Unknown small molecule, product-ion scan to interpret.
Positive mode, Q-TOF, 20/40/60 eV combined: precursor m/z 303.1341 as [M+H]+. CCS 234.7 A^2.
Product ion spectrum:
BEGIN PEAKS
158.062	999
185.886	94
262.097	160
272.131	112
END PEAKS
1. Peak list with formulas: 272.131 C16H18NO3+; 158.062 C10H8NO+
2. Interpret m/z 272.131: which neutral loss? HNO
3. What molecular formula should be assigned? C16H18N2O4
4. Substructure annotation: amide, alcohol, benzene ring, pyridine
5. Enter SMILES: CN(C(=O)Cn1ccc2ccccc2c1=O)C1COCC1O
